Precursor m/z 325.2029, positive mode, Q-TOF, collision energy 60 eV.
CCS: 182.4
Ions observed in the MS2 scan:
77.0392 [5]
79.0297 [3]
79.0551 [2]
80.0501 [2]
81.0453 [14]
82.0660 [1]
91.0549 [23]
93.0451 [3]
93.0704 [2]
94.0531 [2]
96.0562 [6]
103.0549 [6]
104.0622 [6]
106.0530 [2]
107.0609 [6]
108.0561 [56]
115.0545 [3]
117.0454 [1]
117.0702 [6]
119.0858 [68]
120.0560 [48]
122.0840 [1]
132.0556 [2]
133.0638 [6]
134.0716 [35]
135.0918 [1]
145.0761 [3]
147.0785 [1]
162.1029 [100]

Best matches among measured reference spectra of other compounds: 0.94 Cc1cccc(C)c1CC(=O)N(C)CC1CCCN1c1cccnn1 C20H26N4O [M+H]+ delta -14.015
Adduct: [M+H]+
Possible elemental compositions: C19H24N4O (+1.9 ppm), C17H29N2O2P (-3.2 ppm), C12H21FN10 (+6.6 ppm); 24 CHNOPSFCl formulas within 10 ppm
Proposed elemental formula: C19H24N4O
Determine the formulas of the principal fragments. 162.1029 C9H12N3+, 134.0716 C7H8N3+, 120.0560 C6H6N3+, 119.0858 C9H11+, 108.0561 C5H6N3+
Annotated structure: c1(CC(=O)NCC2CCCN2c2cccnn2)cc(C)ccc1C
